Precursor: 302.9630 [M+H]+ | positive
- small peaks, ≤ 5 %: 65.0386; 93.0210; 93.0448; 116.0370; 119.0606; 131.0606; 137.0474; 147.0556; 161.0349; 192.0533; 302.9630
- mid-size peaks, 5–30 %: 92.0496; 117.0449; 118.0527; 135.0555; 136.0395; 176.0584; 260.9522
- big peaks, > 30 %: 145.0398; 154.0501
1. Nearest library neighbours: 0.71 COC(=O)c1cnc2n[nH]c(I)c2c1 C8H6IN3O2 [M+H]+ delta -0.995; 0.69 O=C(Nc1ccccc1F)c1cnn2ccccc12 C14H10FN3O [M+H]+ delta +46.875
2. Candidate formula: C9H7IN2O2
3. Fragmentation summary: 176.0584 C9H8N2O2+, 145.0398 C8H5N2O+, 117.0449 C7H5N2+
4. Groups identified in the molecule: ester; methoxy; pyridine; imidazole
5. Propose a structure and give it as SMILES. COC(=O)c1ccc2ncc(I)n2c1
6. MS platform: Orbitrap ID-X
7. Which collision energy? NCE 60
